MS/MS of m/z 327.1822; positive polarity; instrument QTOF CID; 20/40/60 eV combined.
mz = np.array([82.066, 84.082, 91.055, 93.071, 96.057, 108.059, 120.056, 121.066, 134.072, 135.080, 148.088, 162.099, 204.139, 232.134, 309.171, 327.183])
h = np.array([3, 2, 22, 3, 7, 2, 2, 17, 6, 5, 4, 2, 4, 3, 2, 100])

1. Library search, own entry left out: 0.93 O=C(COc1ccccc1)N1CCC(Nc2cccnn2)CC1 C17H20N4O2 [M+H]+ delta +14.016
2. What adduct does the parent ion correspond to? [M+H]+
3. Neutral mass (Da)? 326.1743
4. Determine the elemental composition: C18H22N4O2
5. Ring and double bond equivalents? 10
6. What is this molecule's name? 2-(2-methylphenoxy)-1-{4-[(pyridazin-3-yl)amino]piperidin-1-yl}ethan-1-one
7. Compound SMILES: c1ccnnc1NC1CCN(C(=O)COc2ccccc2C)CC1
